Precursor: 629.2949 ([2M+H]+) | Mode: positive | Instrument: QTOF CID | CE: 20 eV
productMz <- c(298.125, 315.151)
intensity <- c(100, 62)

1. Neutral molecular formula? C18H19FN2O2
2. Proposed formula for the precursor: C36H39F2N4O4+
